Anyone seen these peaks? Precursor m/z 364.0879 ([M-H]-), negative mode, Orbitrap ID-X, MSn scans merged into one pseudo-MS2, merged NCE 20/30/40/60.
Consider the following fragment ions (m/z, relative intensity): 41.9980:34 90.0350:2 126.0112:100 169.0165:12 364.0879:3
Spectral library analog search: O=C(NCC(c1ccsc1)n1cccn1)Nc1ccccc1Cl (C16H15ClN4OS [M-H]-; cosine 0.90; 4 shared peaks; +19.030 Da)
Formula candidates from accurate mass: C11H21F2NO8S (-1.1 ppm), C8H19ClF2N7O3P (+2.2 ppm), C15H13F6N3O (-3.0 ppm), C17H20ClN3O2S (-3.6 ppm); 56 CHNOPSFCl formulas within 5 ppm
Provide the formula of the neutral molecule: C17H20ClN3O2S
Molecular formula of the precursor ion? C17H19ClN3O2S-
MS2 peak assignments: 126.0112 C6H5ClN-; 41.9980 CNO-
Lost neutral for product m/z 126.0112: C11H14N2O2S
Tentative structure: O=C(NCC(c1cccs1)N1CCOCC1)Nc1cccc(Cl)c1
